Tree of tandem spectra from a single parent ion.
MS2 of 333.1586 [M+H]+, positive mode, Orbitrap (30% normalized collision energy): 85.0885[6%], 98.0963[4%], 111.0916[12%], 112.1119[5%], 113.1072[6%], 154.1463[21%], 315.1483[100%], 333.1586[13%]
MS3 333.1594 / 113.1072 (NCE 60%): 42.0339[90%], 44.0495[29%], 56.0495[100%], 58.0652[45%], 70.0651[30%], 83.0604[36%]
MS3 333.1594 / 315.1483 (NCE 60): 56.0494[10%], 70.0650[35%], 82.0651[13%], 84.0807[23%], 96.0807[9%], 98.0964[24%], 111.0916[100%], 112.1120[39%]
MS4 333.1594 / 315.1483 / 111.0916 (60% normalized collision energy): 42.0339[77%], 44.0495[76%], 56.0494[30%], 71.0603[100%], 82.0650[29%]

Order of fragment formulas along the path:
C13H25N4O4S+, minus C7H12N2O4S gives C6H13N2+
C13H25N4O4S+, minus H2O gives C13H23N4O3S+, minus C7H12N2O3S gives C6H11N2+
- From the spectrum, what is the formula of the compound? C13H24N4O4S
- Top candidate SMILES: O=S(=O)(c1c(N)noc1C)N1CCN(CC(C)(C)O)C(C)C1
